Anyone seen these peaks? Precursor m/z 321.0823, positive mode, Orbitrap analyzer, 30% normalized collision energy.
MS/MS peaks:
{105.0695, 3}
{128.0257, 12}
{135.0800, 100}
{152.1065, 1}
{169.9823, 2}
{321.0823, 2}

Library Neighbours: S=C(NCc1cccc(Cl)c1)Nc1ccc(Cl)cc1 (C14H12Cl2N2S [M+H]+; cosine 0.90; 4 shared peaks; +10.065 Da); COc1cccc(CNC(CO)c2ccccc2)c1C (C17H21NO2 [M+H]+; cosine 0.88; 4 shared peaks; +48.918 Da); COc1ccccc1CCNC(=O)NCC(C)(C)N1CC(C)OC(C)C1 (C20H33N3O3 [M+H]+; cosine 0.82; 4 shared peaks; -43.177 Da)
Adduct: [M+H]+
Formula: C16H17ClN2OS
Name: 1-(3-chlorophenyl)-3-[2-(4-methoxyphenyl)ethyl]thiourea
Smiles: O(C)c1ccc(CCNC(=S)Nc2cccc(Cl)c2)cc1
